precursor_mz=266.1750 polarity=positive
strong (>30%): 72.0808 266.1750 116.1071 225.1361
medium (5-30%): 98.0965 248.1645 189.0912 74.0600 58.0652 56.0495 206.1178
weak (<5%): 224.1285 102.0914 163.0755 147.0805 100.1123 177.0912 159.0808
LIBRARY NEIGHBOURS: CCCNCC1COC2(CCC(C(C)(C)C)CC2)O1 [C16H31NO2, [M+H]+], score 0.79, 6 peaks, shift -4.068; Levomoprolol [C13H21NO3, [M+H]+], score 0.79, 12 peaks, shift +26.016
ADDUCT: [M+H]+
CANDIDATE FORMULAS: C15H23NO3 (-0.3 ppm), C13H25F2NS (+0.6 ppm), C10H24ClN5O (+3.0 ppm), C9H24N5O2P (+3.6 ppm); 6 CHNOPSFCl formulas within 5 ppm
FORMULA: C15H23NO3
FRAGMENTS: 225.1361 C12H19NO3+, 116.1071 C6H14NO+, 72.0808 C4H10N+
CLASS: Benzenoids > Phenol ethers
NAME: oxprenolol
SMILES: c1cccc(OCC(O)CNC(C)C)c1OCC=C
INSTRUMENT: Orbitrap ID-X
COLLISION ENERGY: NCE 20%
